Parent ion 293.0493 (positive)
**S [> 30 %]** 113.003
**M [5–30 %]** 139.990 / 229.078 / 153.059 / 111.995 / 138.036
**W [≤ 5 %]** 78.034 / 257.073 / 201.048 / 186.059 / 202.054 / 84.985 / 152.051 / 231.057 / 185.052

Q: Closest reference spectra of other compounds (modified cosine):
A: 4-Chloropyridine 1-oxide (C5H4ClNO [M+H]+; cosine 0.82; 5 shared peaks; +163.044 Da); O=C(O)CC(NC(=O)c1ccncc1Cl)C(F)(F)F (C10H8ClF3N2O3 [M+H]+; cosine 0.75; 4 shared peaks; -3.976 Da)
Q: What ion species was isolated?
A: [M+H]+
Q: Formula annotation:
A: C14H10ClFN2O2
Q: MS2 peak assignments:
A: 257.073 C14H10FN2O2+; 229.078 C13H10FN2O+; 139.990 C6H3ClNO+; 138.036 C7H5FNO+
Q: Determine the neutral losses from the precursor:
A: ClH (hydrogen chloride) to 257.073
Q: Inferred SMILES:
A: c12ccc(F)cc1N(C(=O)c1ccncc1Cl)CCO2
Q: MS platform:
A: Bruker timsTOF Pro 2
Q: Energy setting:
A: 40 eV
Q: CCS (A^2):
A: 162.4
